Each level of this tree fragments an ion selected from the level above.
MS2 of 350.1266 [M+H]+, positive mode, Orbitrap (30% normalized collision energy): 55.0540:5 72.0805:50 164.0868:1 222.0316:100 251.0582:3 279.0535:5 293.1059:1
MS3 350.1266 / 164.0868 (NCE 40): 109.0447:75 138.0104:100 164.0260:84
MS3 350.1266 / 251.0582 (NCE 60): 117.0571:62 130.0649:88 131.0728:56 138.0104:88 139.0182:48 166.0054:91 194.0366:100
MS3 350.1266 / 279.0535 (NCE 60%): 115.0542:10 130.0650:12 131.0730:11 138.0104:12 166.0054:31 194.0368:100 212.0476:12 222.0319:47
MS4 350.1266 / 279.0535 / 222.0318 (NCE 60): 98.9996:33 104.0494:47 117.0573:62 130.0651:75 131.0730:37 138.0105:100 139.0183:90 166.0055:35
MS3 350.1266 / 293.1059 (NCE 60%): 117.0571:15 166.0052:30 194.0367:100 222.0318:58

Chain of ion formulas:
C17H21ClN3O3+, minus C5H9NO gives C12H12ClN2O2+
C17H21ClN3O3+, minus C4H9N gives C13H12ClN2O3+, minus C2H3NO gives C11H9ClNO2+
C17H21ClN3O3+, minus C2H3NO gives C15H18ClN2O2+
What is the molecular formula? C17H20ClN3O3. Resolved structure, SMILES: O=C(c1cc(N2CCCC2=O)ccc1Cl)N1CC(=O)NCC1(C)C.
